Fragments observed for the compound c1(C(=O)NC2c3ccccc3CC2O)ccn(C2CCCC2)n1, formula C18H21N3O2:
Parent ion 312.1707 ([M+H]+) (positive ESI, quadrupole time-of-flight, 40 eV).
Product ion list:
strong (>30%): 95.025 [C4H3N2O+] 133.066 [C9H9O+] 163.087 [C9H11N2O+]
medium (5-30%): 105.071 [C8H9+]
weak (<5%): 77.040 [C6H5+] 79.055 [C6H7+] 91.055 [C7H7+] 103.055 [C8H7+] 115.055 [C9H7+]
CCS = 178.8
